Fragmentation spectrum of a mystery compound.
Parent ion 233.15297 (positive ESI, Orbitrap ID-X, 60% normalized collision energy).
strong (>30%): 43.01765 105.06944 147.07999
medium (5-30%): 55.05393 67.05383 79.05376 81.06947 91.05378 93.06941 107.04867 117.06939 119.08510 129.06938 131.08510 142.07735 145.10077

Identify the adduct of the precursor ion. [M+H-H2O]+. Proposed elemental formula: C15H22O3. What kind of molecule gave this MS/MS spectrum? Lipids and lipid-like molecules > Prenol lipids. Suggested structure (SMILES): C1(C)=CC(=O)C(=C(C)C)CC2(O)C1CCC2(C)O. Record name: Procurcumadiol.
